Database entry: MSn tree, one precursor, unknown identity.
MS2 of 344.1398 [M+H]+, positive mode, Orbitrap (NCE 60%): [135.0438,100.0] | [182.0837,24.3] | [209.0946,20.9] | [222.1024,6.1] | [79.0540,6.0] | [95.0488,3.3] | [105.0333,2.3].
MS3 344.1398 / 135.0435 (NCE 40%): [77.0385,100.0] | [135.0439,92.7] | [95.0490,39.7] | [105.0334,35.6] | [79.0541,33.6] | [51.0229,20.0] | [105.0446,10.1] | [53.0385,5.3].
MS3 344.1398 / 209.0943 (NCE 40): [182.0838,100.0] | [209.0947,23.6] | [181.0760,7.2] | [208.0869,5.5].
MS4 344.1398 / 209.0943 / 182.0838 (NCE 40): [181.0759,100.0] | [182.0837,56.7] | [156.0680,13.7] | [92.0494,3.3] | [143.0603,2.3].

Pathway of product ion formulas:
C21H18N3O2+, minus C13H11N3 gives C8H7O2+
C21H18N3O2+, minus C8H7O2 gives C13H11N3+, minus CHN gives C12H10N2+
Question: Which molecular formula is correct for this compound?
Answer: C21H17N3O2
Question: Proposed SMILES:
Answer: c1cc(NCc2ccc3c(c2)OCO3)cc(-c2nc3ccccc3[nH]2)c1
